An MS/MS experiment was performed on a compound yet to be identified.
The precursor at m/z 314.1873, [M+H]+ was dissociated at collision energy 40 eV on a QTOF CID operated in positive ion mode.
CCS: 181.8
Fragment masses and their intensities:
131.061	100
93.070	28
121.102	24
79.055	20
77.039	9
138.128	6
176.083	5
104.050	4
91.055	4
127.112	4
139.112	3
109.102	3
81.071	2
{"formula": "C18H23N3O2", "smiles": "N#Cc1ccc(NCC(=O)N2CCC(O)C23CCCCC3)cc1"}
